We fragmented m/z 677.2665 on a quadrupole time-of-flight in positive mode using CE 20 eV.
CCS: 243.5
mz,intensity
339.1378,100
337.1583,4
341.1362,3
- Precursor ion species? [2M+H]+
- MolecularFormula: C16H22N2O4S
